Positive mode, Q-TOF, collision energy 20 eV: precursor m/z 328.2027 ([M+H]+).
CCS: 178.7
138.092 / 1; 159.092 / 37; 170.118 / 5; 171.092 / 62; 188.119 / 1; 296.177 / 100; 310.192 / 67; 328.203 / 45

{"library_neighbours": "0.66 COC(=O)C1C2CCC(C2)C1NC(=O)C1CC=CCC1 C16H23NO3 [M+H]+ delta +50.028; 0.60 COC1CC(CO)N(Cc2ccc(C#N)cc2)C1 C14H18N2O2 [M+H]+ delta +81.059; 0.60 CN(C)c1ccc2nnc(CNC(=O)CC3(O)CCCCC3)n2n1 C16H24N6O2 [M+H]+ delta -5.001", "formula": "C19H25N3O2", "fragments": "310.192 C19H24N3O+; 296.177 C18H22N3O+; 171.092 C11H11N2+; 170.118 C9H16NO2+; 159.092 C10H11N2+", "smiles": "COC(=O)C1CCC(NCc2nc3ccccc3n2C2CC2)CC1"}
